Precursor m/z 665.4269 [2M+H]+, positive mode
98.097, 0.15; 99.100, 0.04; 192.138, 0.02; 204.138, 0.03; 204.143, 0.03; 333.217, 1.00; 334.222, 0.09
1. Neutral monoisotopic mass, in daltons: 332.2100
2. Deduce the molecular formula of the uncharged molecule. C19H28N2O3
3. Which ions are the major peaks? 333.217 C19H29N2O3+; 98.097 C6H12N+
4. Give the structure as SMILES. CN1CCC(Oc2ccc(CNC(=O)CC3CCCO3)cc2)CC1
5. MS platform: Bruker timsTOF Pro 2
6. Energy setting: 60 eV
7. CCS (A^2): 271.5
